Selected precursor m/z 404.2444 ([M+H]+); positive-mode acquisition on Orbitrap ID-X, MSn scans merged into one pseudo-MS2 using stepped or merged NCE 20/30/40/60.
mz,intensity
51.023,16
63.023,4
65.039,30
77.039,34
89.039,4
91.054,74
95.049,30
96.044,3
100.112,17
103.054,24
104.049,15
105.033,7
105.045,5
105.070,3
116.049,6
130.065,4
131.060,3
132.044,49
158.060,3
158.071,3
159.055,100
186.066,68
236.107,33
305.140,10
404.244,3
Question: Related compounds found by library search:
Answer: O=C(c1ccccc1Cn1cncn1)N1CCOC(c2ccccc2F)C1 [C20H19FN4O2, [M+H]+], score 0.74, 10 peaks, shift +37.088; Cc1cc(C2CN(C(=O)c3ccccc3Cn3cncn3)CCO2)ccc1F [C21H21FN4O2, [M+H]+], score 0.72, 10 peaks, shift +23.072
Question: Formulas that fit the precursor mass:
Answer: C24H29N5O (-0.2 ppm), C13H34FN7O4S (-1.4 ppm), C21H38FNOS2 (-1.9 ppm); 24 CHNOPSFCl formulas within 5 ppm
Question: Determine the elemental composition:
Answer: C24H29N5O
Question: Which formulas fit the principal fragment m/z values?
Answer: 186.066 C10H8N3O+; 159.055 C9H7N2O+; 91.054 C7H7+
Question: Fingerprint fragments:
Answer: 91.054 = benzyl/tropylium; 77.039 = phenyl
Question: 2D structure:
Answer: CC1CCN(C(CNC(=O)c2ccccc2Cn2cncn2)c2ccccc2)CC1
